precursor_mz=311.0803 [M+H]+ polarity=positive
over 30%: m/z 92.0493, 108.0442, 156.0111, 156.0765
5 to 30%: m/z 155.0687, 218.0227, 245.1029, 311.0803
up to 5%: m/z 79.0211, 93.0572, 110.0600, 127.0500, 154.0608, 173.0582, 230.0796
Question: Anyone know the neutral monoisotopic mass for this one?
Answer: 310.0736
Question: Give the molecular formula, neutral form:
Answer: C12H14N4O4S
Question: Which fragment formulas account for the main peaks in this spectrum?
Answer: 156.0765 C6H10N3O2+, 156.0111 C6H6NO2S+, 92.0493 C6H6N+
Question: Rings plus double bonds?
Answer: 8
Question: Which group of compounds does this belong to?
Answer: Benzene and substituted derivatives / Benzenesulfonamides
Question: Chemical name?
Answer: sulfadimethoxine
Question: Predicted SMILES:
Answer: COc1cc(NS(=O)(=O)c2ccc(N)cc2)nc(OC)n1
Question: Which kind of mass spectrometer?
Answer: Orbitrap ID-X
Question: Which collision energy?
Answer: 30% (normalized)
